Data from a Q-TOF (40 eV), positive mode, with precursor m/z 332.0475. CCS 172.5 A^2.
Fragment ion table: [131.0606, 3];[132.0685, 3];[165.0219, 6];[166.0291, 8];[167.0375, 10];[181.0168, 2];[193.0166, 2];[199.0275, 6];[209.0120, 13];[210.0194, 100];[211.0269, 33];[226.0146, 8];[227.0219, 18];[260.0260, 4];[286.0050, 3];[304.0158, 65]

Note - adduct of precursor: [M+H]+. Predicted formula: C12H14ClN3O4S. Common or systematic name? ethyl 3-chloro-1-methyl-6-(methylsulfamoyl)-1H-pyrrolo[3,2-b]pyridine-2-carboxylate. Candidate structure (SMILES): c1(Cl)c(C(=O)OCC)n(C)c2cc(S(=O)(=O)NC)cnc12.
